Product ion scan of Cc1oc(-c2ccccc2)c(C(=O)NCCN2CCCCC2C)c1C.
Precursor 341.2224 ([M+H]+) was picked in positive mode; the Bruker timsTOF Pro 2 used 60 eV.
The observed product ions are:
mz:77.0391, int:24; mz:105.0344, int:100; mz:127.0547, int:5; mz:128.0629, int:17; mz:129.0707, int:13; mz:143.0866, int:27; mz:155.0734, int:4; mz:156.0814, int:7; mz:171.0809, int:20; mz:183.0688, int:5;
mz:198.0919, int:18; mz:199.0763, int:91; mz:242.1180, int:5
